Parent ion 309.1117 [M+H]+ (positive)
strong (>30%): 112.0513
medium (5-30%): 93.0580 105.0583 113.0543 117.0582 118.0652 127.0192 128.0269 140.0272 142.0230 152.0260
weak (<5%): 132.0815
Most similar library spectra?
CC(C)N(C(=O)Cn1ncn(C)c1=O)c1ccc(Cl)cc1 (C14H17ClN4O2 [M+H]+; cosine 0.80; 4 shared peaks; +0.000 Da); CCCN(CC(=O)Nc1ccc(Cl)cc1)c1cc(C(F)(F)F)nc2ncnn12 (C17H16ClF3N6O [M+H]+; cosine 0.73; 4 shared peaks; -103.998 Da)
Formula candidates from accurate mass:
C9H14F2N6O4 (-0.1 ppm), C11H20N2O6S (+0.7 ppm), C14H17ClN4O2 (+1.4 ppm), C12H13F5N4 (-5.2 ppm); 53 CHNOPSFCl formulas within 10 ppm
So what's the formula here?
C14H17ClN4O2
Functional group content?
amide; benzene ring; aryl chloride
Record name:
N-(4-chlorophenyl)-2-(4-methyl-5-oxo-4,5-dihydro-1H-1,2,4-triazol-1-yl)-N-propylacetamide
Report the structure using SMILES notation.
CCCN(C(=O)Cn1ncn(C)c1=O)c1ccc(Cl)cc1
Instrument:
Bruker timsTOF Pro 2
Collision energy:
60 eV
Collision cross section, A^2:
170.4
